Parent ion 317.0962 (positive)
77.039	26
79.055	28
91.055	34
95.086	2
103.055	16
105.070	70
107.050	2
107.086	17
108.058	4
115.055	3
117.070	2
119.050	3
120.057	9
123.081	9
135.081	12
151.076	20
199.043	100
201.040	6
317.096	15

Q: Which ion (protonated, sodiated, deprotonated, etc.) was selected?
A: [M+H]+
Q: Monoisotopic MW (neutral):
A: 316.0882
Q: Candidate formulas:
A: C14H10F2N6O (+1.6 ppm), C16H16N2O3S (+2.4 ppm), C10H19Cl2FN4O2 (+6.4 ppm), C8H15ClF2N6O3 (+8.5 ppm); 66 CHNOPSFCl formulas within 10 ppm
Q: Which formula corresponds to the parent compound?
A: C16H16N2O3S
Q: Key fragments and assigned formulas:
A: 199.043 C9H11O3S+, 107.086 C8H11+, 105.070 C8H9+, 91.055 C7H7+, 77.039 C6H5+
Q: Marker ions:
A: 77.039 = phenyl
Q: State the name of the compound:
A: 1-(2-methoxy-4,5-dimethylbenzenesulfonyl)-1H-1,3-benzodiazole
Q: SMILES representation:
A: COc1cc(C)c(C)cc1S(=O)(=O)n1cnc2ccccc21
Q: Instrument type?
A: Bruker timsTOF Pro 2
Q: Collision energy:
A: stepped 20/40/60 eV
Q: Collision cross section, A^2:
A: 169.4
